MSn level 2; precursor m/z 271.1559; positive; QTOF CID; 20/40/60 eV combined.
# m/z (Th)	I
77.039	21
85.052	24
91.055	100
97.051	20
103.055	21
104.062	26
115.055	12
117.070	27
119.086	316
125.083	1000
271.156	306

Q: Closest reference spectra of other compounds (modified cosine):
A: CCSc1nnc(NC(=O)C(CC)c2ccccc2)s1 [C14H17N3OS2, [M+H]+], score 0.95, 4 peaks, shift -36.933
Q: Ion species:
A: [M+H]+
Q: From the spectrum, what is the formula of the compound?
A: C15H18N4O
Q: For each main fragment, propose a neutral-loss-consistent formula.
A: 125.083 C5H9N4+, 119.086 C9H11+, 91.055 C7H7+
Q: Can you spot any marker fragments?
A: 91.055 = benzyl/tropylium, 77.039 = phenyl
Q: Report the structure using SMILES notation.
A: Cc1ccc(C)c(CC(=O)Nc2nncn2C2CC2)c1
